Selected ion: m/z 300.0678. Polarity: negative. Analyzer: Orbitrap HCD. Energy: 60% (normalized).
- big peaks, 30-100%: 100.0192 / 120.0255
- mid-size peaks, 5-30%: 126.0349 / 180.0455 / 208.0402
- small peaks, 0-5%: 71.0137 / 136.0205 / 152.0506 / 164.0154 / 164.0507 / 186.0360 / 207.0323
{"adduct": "[M-H]-", "formula": "C16H12FNO4", "smiles": "CC(Oc1ccc(Oc2ccc(C#N)cc2F)cc1)C(=O)O", "name": "Cyhalofop"}
